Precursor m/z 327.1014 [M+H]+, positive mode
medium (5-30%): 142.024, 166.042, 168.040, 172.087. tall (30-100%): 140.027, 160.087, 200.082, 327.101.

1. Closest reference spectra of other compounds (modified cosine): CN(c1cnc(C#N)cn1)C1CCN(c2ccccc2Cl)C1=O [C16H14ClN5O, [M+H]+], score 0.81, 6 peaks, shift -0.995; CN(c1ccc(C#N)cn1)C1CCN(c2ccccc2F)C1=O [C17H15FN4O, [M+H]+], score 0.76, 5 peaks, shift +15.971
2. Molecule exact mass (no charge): 326.0934
3. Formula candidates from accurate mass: C17H15ClN4O (+2.1 ppm), C11H16F6O4 (-3.5 ppm), C12H15ClF4N4 (+6.1 ppm); 75 CHNOPSFCl formulas within 10 ppm
4. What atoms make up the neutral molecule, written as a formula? C17H15ClN4O
5. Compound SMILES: CN(c1ccc(C#N)cn1)C1CCN(c2ccccc2Cl)C1=O
6. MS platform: Bruker timsTOF Pro 2
7. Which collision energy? 20 eV
8. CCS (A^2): 176.2
